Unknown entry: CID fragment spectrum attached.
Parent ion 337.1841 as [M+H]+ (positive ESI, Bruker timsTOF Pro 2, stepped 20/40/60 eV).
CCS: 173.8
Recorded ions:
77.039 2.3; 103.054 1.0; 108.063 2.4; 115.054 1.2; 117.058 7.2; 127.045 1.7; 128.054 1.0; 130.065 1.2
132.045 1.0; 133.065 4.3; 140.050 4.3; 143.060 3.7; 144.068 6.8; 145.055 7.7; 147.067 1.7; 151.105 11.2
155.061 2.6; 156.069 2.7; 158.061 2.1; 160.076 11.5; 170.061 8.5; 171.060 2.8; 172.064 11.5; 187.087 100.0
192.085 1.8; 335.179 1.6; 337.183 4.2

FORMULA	C17H22F2N4O
SMILES	N1(Cc2c[nH]nc2-c2ccc(OC)cc2)CCN(CC(F)F)CC1
